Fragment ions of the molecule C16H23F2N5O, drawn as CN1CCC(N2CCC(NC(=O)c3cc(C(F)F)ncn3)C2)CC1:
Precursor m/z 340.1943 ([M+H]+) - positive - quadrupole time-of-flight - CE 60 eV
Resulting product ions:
{"productMz": [70.065,82.065,83.073,96.081,98.097], "rel_int": [399,43,98,129,1000], "label": ["C4H8N+","C5H8N+","C5H9N+","C6H10N+","C6H12N+"]}
Collision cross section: 179.2
